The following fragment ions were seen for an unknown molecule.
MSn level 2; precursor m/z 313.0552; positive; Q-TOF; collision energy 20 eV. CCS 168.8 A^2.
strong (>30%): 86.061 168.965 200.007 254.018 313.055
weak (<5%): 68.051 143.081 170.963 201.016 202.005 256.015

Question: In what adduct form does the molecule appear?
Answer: [M+H]+
Question: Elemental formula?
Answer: C13H17BrN2O2
Question: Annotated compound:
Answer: N-[(4-bromophenyl)methyl]-4-hydroxy-N-methylpyrrolidine-2-carboxamide
Question: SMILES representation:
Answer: CN(Cc1ccc(Br)cc1)C(=O)C1CC(O)CN1
